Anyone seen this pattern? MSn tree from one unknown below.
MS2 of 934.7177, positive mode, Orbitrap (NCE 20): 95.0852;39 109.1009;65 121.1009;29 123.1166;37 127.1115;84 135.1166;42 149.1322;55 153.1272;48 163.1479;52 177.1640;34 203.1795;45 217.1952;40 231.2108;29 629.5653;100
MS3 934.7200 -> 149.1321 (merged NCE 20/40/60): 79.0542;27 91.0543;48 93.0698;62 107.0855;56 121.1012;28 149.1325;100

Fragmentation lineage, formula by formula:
C51H100NO13+ -(C40H83NO13)-> C11H17+
Q: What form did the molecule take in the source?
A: [M+NH4]+
Q: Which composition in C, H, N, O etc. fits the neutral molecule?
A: C51H96O13
Q: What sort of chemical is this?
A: Prenol lipids / Polyterpenoids
Q: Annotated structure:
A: CC(C)=CCCC(C)(O)CCCC(C)(O)CCCC(C)(O)CCCC(C)(O)CCCC(C)(O)CCCC(C)(O)C(O)CCC(C)=CCCC(C)=CCOC1OC(CO)C(O)C(O)C1O
